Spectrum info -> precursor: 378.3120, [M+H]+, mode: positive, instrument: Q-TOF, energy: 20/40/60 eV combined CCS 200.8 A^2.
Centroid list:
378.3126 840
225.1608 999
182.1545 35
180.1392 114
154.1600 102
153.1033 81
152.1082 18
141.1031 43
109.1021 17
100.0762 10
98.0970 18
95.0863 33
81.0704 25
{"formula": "C22H39N3O2", "rdbe": "5", "groups": "tertiary amine, urea, piperidine", "smiles": "O=C(NCC1CCN(C2CCOCC2)CC1)N1CCC2(CCCCC2)CC1"}
